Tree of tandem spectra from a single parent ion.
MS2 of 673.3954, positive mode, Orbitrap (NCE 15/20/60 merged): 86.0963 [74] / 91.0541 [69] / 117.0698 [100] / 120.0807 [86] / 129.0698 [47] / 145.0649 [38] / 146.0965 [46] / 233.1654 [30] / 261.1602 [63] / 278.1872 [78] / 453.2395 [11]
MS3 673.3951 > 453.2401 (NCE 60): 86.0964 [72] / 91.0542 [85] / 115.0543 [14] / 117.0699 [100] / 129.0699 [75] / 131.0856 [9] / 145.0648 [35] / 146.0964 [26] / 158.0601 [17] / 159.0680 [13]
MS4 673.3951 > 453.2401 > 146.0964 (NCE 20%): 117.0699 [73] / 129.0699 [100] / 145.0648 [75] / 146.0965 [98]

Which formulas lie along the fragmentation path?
C39H53N4O6+ -(C13H20N2O)-> C26H33N2O5+ -(C16H21NO5)-> C10H12N+
{"adduct": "[M+H]+", "formula": "C39H52N4O6", "class": "Peptidomimetics / Hybrid peptides", "smiles": "c1ccc(CC(CC(O)C(Cc2ccccc2)NC(=O)OC(C)(C)C)C(=O)NC(CC(C)C)C(=O)NC(Cc2ccccc2)C(N)=O)cc1"}
